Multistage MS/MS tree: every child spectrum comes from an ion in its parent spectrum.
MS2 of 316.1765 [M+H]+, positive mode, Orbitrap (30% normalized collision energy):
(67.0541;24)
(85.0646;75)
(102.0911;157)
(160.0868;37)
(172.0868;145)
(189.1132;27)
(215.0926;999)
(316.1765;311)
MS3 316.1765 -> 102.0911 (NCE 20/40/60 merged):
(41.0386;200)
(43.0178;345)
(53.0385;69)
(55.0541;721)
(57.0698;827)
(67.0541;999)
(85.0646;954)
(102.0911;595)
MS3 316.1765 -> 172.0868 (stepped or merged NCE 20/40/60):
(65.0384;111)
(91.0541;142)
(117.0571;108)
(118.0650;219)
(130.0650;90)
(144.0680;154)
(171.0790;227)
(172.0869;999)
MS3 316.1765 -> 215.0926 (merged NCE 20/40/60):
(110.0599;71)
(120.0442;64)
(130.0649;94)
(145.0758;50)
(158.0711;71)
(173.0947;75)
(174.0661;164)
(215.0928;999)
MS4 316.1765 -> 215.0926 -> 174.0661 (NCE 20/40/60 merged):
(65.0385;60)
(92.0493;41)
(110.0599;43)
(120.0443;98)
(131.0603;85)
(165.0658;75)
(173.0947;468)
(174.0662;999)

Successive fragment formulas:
C16H22N5O2+ -(C11H10N4O)-> C5H12NO+
C16H22N5O2+ -(C6H12N2O2)-> C10H10N3+
C16H22N5O2+ -(C5H11NO)-> C11H11N4O+ -(C2H3N)-> C9H8N3O+
Determine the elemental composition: C16H21N5O2. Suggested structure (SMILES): c1nc(-c2ccnn2C)ccc1CNC(=O)NC1CCOCC1.
